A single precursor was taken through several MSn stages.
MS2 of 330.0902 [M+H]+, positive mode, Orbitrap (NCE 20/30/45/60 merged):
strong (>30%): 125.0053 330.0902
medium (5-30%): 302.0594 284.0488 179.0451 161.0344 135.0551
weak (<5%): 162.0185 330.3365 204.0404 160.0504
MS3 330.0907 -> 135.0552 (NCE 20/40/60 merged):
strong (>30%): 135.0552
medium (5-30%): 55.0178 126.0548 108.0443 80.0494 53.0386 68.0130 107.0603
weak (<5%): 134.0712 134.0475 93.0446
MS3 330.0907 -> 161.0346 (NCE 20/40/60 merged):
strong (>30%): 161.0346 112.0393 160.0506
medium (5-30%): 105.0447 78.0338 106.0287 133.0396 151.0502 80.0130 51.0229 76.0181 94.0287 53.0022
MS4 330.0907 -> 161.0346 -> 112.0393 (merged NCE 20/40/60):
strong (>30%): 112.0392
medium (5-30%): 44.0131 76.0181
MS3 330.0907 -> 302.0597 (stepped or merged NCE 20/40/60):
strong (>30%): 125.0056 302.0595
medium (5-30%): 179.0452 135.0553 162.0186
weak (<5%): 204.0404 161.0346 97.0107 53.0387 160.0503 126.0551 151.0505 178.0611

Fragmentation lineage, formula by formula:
C16H16N3O3S+ -(C9H9NO2S)-> C7H7N2O+
C16H16N3O3S+ -(C8H11NOS)-> C8H5N2O2+
C16H16N3O3S+ -(C2H4)-> C14H12N3O3S+
- So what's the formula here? C16H15N3O3S
- Enter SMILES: CCOC(=O)c1cnn2ccc(NC(=O)c3cc(C)cs3)cc12
